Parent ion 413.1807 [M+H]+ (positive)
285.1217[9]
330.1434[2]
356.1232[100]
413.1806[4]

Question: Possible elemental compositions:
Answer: C19H23F3N4O3 (+2.9 ppm), C18H33FO5S2 (-4.7 ppm), C17H23ClF2N8 (+7.8 ppm); 136 CHNOPSFCl formulas within 10 ppm
Question: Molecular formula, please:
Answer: C19H23F3N4O3
Question: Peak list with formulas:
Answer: 356.1232 C16H17F3N3O3+, 285.1217 C14H16F3N2O+
Question: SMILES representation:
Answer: CC(C(=O)NC(=O)NC1CC1)N1CCN(C(=O)c2ccccc2C(F)(F)F)CC1
Question: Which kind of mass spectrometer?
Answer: Bruker timsTOF Pro 2
Question: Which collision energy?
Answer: 20 eV
Question: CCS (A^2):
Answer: 195.4
